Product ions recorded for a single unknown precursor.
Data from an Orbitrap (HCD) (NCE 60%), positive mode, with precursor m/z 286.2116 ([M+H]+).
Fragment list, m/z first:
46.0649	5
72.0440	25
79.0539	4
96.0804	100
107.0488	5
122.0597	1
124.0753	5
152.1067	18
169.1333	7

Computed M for [M+H]+: 286.2116 - 1.0073 = 285.2043
Single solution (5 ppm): C14H27N3O3, -3.2 ppm, RDBE 3.
My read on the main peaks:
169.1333 C9H17N2O+, loss of C5H11NO2
152.1067 C9H14NO+, loss of C5H14N2O2
96.0804 C6H10N+, loss of C8H18N2O3
72.0440 C3H6NO+, loss of C11H22N2O2
46.0649 C2H8N+, loss of C12H20N2O3
It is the C14H27N3O3 compound drawn as CN(C)C(=O)C1CCC(N)C(NC(=O)OC(C)(C)C)C1.
